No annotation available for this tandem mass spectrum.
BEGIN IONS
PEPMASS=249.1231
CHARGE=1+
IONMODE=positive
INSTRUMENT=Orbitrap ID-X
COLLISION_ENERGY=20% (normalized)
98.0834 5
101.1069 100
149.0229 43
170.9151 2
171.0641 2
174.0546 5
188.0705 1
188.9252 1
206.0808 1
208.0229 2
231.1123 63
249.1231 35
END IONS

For [M+H]+ the neutral molecule weighs 249.1231 - 1.0073 = 248.1158.
Candidates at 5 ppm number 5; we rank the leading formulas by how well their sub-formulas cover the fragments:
C13H16N2O3 -1.1 ppm, 97%
C11H18F2N2S -0.2 ppm, 66%
C7H17N6O2P +3.1 ppm, 49%
Peak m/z 231.1123 is consistent with C13H15N2O2+, a subformula of C13H16N2O3 but not of C11H18F2N2S.
C13H16N2O3 explains the most fragment signal, so it is taken as the formula (-1.1 ppm, 7 rings plus double bonds).
Fragment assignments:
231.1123 C13H15N2O2+, loss of water (H2O)
174.0546 C10H8NO2+, loss of C3H9NO
149.0229 C8H5O3+, loss of C5H12N2
101.1069 C5H13N2+, loss of C8H4O3
98.0834 C5H10N2+, loss of C8H7O3
Structural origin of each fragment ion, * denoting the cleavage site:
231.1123 *C(=O)c1ccccc1C(=O)N1CCN(C)CC1
149.0229 *C(=O)c1ccccc1C(=O)O
101.1069 *N1CCN(C)CC1
98.0834 *N1CCN(C)CC1
It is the C13H16N2O3 compound drawn as CN1CCN(C(=O)c2ccccc2C(=O)O)CC1.
